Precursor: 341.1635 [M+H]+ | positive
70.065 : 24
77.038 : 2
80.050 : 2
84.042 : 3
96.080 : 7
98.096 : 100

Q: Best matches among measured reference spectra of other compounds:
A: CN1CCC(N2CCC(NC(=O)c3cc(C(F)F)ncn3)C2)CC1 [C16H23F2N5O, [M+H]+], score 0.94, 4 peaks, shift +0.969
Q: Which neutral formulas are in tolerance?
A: C15H24N4O3S (-2.0 ppm), C12H26Cl2N6O (+5.0 ppm), C13H29N2O4PS (-6.9 ppm), C12H23ClF2N6O (-8.1 ppm); 48 CHNOPSFCl formulas within 10 ppm
Q: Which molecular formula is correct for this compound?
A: C15H24N4O3S
Q: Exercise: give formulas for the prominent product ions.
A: 98.096 C6H12N+, 96.080 C6H10N+, 70.065 C4H8N+
Q: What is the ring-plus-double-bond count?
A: 6
Q: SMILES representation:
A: CN1CCCC(NC(=O)NCCc2ccc(S(N)(=O)=O)cc2)C1
Q: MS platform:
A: Bruker timsTOF Pro 2
Q: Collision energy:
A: 60 eV
Q: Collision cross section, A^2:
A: 171.0
